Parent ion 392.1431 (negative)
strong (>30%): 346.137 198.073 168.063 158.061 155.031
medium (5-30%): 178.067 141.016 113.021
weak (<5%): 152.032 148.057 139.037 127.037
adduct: [M+HCOO]-
formula: C18H19F2N3O2
smiles: Cc1ccc(CNC(=O)N2CCOC(c3ccc(F)c(F)c3)C2)cn1
instrument: Bruker timsTOF Pro 2
collision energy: stepped 20/40/60 eV
ccs: 192.6
